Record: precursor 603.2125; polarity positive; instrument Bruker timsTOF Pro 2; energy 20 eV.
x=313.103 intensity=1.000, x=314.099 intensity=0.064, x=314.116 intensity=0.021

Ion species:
[2M+Na]+
Give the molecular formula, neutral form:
C12H14N6O3
